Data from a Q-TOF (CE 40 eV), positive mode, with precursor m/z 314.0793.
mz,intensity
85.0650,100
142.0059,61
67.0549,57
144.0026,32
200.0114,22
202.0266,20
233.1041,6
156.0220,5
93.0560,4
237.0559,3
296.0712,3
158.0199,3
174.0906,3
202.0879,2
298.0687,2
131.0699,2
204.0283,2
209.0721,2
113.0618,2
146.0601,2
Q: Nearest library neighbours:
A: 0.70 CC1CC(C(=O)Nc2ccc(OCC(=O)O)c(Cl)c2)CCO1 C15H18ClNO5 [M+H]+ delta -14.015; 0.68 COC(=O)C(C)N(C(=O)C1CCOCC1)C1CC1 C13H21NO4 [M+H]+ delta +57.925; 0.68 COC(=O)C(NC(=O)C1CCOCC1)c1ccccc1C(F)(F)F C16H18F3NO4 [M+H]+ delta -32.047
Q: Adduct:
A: [M+H]+
Q: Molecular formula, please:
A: C14H16ClNO5
Q: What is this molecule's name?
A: 2-[2-chloro-4-(oxane-4-amido)phenoxy]acetic acid
Q: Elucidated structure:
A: O=C(O)COc1ccc(NC(=O)C2CCOCC2)cc1Cl
